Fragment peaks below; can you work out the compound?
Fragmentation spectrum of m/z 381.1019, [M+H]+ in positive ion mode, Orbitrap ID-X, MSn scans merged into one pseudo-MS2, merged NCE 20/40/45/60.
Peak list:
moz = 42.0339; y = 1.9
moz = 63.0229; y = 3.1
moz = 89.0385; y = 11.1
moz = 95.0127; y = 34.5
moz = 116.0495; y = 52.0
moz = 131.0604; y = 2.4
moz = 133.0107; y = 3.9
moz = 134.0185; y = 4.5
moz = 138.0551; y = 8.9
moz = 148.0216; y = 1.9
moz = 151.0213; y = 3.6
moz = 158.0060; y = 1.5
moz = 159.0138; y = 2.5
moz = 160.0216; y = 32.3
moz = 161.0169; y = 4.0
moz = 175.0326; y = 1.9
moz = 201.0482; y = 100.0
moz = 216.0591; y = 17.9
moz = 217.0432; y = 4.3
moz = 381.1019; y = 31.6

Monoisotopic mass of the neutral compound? 380.0943
Which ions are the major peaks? 216.0591 C11H10N3S+; 160.0216 C9H6NS+; 138.0551 C7H8NO2+; 95.0127 C5H3O2+
Q: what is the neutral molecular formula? C19H16N4O3S
Functional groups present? amide; benzene ring; furan; thiazole
Enter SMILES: c1cc(-c2csc(C)n2)ccc1-c1noc(C(C)NC(=O)c2ccco2)n1
Putative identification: N-(1-{3-[4-(2-METHYL-1,3-THIAZOL-4-YL)PHENYL]-1,2,4-OXADIAZOL-5-YL}ETHYL)FURAN-2-CARBOXAMIDE
